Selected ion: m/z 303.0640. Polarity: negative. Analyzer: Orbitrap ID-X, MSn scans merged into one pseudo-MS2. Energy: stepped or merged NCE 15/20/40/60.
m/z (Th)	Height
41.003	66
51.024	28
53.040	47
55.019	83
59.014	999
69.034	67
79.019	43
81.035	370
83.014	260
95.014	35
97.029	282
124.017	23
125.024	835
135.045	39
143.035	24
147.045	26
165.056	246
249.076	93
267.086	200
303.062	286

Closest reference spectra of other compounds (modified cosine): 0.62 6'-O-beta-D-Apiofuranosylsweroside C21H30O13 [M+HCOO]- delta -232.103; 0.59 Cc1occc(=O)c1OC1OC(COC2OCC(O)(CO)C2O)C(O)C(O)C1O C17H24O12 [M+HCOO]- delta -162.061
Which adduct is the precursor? [M+Cl]-
Monoisotopic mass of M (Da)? 268.0947
Which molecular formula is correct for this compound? C13H16O6
Proposed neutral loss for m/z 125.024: C7H11ClO3
Indicative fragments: 59.014 = acetate or sugar cross-ring ion
Top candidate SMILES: c1cccc(C(O)C(O)C(O)C2OC(=O)CC2O)c1
Any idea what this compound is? (4R,5S)-4-hydroxy-5-[(1S,2R,3R)-1,2,3-trihydroxy-3-phenylpropyl]oxolan-2-one
Known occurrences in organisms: Goniothalamus cardiopetalus
